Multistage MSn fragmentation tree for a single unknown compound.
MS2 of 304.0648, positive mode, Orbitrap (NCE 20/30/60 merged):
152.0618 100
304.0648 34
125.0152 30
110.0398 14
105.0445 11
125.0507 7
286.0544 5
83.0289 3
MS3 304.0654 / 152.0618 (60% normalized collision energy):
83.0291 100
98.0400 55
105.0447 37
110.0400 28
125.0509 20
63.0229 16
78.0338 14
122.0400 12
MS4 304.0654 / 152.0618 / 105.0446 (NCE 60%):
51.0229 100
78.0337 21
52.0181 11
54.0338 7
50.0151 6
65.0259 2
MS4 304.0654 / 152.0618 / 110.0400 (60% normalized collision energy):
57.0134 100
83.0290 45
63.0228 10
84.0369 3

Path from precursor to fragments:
C15H12ClFN3O+, minus C8H5ClO gives C7H7FN3+, minus CH2FN gives C6H5N2+
C15H12ClFN3O+, minus C8H5ClO gives C7H7FN3+, minus CH2N2 gives C6H5FN+
adduct	[M+H]+
formula	C15H11ClFN3O
smiles	c1ccc(F)c2c(NC(=O)Cc3cccc(Cl)c3)n[nH]c12
name	EDJ-MED-c8e7a002-13
